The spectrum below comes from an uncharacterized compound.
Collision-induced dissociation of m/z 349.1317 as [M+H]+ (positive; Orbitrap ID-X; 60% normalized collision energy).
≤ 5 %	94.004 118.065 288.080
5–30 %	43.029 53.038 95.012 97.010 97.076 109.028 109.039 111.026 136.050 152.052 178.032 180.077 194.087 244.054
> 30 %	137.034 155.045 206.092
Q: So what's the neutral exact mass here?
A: 348.1256
Q: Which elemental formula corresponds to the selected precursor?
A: C16H21N4O3S+
Q: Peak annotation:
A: 206.092 C10H12N3O2+; 194.087 C10H14N2S+; 178.032 C9H8NOS+; 152.052 C8H10NS+; 137.034 C6H5N2O2+; 109.039 C5H5N2O+; 97.076 C5H9N2+; 53.038 C4H5+
Q: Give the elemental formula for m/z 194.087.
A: C10H14N2S+
Q: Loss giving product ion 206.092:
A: C6H9NOS
Q: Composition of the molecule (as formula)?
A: C16H20N4O3S
Q: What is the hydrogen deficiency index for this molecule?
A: 9
Q: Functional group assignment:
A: amide; alcohol; tertiary amine; piperazine; thiophene
Q: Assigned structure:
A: Cn1nc(C(=O)N2CCN(CC(O)c3cccs3)CC2)ccc1=O
